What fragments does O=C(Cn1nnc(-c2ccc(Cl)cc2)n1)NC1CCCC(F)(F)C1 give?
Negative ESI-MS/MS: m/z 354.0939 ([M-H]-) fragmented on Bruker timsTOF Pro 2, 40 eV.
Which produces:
135.995 100
151.006 4
179.015 13
180.015 11
193.026 16
Collision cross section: 199.4
